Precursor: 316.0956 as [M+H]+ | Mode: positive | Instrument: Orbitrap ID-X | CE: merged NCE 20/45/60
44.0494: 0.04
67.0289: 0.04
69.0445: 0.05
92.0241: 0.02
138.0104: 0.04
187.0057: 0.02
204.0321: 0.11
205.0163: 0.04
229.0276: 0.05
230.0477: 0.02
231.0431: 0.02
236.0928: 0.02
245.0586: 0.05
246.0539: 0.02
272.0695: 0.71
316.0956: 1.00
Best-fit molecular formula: C15H14ClN5O
Fragment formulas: 272.0695 C13H11ClN5+, 245.0586 C12H10ClN4+, 229.0276 C11H6ClN4+, 204.0321 C10H7ClN3+, 44.0494 C2H6N+
Key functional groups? nitrile; benzene ring; morpholine; pyrimidine; aryl chloride
Enter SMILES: Nc1nc(N2CCOCC2)nc(-c2ccc(Cl)cc2)c1C#N
